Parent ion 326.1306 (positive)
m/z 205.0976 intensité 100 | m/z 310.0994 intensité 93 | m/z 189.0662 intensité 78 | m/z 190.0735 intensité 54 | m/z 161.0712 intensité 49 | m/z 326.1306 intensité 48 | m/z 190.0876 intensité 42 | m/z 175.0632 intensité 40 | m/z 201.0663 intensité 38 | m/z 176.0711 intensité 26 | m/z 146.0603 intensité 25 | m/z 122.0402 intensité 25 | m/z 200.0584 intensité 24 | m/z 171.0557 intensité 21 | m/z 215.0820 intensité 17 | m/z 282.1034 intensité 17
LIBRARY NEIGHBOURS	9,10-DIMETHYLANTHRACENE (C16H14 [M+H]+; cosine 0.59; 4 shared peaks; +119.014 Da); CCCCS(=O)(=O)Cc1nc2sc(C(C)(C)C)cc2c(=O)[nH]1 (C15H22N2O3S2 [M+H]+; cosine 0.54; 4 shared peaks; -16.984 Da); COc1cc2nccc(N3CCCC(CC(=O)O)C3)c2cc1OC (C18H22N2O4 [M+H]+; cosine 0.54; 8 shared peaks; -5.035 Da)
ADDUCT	[M+H]+
CANDIDATE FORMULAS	C18H16FN3O2 (+2.1 ppm), C10H17F6N3O2 (+2.5 ppm), C10H23N5O3S2 (-2.8 ppm), C12H18F3N3O4 (-5.0 ppm); 27 CHNOPSFCl formulas within 5 ppm
FORMULA	C18H16FN3O2
PRECURSOR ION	C18H17FN3O2+
FRAGMENTS	310.0994 C17H13FN3O2+; 201.0663 C11H9N2O2+; 200.0584 C11H8N2O2+
CLASS	Anisoles
SMILES	COc1cc2c(cc1OC)-c1[nH]nc(Nc3cccc(F)c3)c1C2
INSTRUMENT	Orbitrap ID-X
COLLISION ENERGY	45% (normalized)
